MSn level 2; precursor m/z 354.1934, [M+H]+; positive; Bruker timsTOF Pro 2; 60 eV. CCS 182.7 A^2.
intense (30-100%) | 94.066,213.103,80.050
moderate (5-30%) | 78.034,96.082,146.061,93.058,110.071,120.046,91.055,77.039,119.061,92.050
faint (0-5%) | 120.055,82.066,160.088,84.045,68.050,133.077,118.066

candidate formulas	C17H28N3O3P (-2.0 ppm), C10H25FN9O2P (+2.4 ppm), C18H28ClN3O2 (-2.5 ppm), C19H23N5O2 (+2.7 ppm), C16H27N5O2S (-6.9 ppm); 33 CHNOPSFCl formulas within 10 ppm
formula	C19H23N5O2
rdbe	11
smiles	COC1CC(c2nc(C3CC3)n[nH]2)N(CCOc2ccccc2C#N)C1
name	2-{2-[(2S,4R)-2-(3-cyclopropyl-1H-1,2,4-triazol-5-yl)-4-methoxypyrrolidin-1-yl]ethoxy}benzonitrile
